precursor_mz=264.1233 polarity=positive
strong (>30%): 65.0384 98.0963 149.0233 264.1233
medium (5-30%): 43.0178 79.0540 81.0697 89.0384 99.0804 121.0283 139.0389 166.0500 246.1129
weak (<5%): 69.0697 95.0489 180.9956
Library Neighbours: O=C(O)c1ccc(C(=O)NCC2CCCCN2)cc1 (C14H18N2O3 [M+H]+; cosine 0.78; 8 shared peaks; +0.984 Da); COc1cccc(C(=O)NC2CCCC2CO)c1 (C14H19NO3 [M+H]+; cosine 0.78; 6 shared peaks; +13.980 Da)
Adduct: [M+H]+
Candidate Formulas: C14H17NO4 (+1.0 ppm), C12H19F2NOS (+1.8 ppm), C9H18ClN5O2 (+4.3 ppm); 8 CHNOPSFCl formulas within 5 ppm
Formula: C14H17NO4
Precursor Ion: C14H18NO4+
Groups: carboxylic acid; amide; benzene ring
Smiles: CC1(C)OCCC1NC(=O)c1ccc(C(=O)O)cc1
Instrument: Orbitrap ID-X
Collision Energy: merged NCE 20/30/60
